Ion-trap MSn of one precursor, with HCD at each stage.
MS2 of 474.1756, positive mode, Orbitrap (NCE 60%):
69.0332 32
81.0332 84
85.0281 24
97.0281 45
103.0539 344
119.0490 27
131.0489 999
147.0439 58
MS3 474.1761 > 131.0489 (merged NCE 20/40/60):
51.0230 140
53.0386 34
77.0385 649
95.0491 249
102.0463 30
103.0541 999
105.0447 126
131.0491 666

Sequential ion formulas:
C24H28NO9+ -(C15H21NO8)-> C9H7O+
- Adduct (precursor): [M+NH4]+
- Formula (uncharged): C24H24O9
- Deduced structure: C(=Cc1ccccc1)C(=O)OC1OC(COC(=O)C=Cc2ccc(O)cc2)C(O)C(O)C1O
